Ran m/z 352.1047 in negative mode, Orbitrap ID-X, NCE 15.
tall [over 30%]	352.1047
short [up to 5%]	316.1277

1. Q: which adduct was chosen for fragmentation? [M+Cl]-
2. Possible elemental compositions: C14H18F3N3O2 (+0.6 ppm), C15H22F2NO2P (-1.0 ppm), C11H19F4N3O3 (-3.0 ppm), C11H20ClN7O2 (-4.4 ppm), C10H25FN3O3PS (+4.6 ppm); 20 CHNOPSFCl formulas within 5 ppm
3. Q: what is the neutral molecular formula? C14H18F3N3O2
4. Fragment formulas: 316.1277 C14H17F3N3O2-
